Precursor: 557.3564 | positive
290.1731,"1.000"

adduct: [2M+Na]+
formula: C15H25NO3
precursor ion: C30H50N2NaO6+
fragments: 290.1731 C15H25NNaO3+
instrument: Bruker timsTOF Pro 2
collision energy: 20 eV
ccs: 237.6
